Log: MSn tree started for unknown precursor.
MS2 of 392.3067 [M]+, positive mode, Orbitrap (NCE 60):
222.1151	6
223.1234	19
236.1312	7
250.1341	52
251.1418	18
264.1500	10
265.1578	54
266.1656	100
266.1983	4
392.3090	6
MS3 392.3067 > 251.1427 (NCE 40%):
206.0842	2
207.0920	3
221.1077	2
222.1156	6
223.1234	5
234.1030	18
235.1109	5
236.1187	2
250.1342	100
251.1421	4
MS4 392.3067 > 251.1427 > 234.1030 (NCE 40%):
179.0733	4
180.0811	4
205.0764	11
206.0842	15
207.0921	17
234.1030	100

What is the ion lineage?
C26H38N3+ -(C10H21)-> C16H17N3+ -(CH5)-> C15H12N3+
{"formula": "C26H38N3+", "smiles": "CCCCCCCCC[n+]1c2cc(N(C)C)ccc2cc2ccc(N(C)C)cc21"}
